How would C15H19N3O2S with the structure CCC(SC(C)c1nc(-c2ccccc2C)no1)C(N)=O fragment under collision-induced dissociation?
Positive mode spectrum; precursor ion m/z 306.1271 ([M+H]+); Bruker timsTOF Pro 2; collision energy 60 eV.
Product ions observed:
|mz|INTENSITY|
|:---|:---|
|116.0501|100|
|91.0546|65|
|101.0429|24|
|89.0388|22|
|106.0657|20|
|133.0768|14|
|73.0105|7|
|99.0269|7|
|118.0658|7|
|131.0634|7|
|90.0466|4|
|115.0542|4|
|104.0513|4|
|78.0342|3|
|132.0825|3|
|147.0699|3|
|65.0387|2|
